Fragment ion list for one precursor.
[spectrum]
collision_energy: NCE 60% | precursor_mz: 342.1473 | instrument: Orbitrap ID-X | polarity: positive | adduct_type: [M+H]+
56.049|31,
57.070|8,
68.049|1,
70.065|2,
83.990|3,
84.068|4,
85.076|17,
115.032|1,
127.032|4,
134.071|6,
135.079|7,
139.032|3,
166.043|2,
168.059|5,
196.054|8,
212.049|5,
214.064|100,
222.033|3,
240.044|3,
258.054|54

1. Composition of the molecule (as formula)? C15H23N3O4S
2. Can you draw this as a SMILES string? CCOC(=O)c1csc(N2CCN(C(=O)OC(C)(C)C)CC2)n1
